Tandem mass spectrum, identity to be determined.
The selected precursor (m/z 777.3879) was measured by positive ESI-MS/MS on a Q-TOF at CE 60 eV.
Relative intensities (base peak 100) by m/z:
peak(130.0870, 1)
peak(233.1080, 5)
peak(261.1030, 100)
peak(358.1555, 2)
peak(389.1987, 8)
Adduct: [2M+H]+. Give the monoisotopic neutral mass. 388.1899. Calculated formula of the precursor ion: C46H49N8O4+. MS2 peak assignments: 389.1987 C23H25N4O2+, 261.1030 C17H13N2O+, 233.1080 C16H13N2+. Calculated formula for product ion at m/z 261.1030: C17H13N2O+. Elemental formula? C23H24N4O2. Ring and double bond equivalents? 14. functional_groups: amide; lactam; benzene ring; pyrazole. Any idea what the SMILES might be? C1(=O)CCC(NC(=O)c2cn(-c3ccccc3)nc2-c2ccccc2C)CN1C.
